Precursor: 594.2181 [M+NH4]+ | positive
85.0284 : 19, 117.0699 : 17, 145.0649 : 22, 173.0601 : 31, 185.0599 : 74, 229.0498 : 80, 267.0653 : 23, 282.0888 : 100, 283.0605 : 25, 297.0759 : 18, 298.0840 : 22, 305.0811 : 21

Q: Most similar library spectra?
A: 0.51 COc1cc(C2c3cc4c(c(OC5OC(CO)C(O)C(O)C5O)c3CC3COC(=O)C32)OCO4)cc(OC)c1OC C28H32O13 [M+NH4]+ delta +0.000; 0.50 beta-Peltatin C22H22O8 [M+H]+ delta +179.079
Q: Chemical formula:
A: C28H32O13
Q: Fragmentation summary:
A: 283.0605 C16H11O5+, 282.0888 C17H14O4+, 229.0498 C13H9O4+, 185.0599 C12H9O2+, 173.0601 C11H9O2+
Q: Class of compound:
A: Podophyllotoxins
Q: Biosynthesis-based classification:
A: Shikimates and Phenylpropanoids / Lignans
Q: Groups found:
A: lactone; alcohol; methoxy; glycoside; benzene ring
Q: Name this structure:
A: Podophyllotoxin 4-O-glucoside
Q: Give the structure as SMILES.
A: O1C(CO)C(O)C(O)C(O)C1OC1c2cc3c(cc2C(c2cc(OC)c(OC)c(OC)c2)C2C(=O)OCC12)OCO3
Q: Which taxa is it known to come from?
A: Sinopodophyllum hexandrum, Linum flavum, Linum catharticum, Linum cariense
Q: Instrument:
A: Orbitrap ID-X
Q: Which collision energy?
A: 60% (normalized)
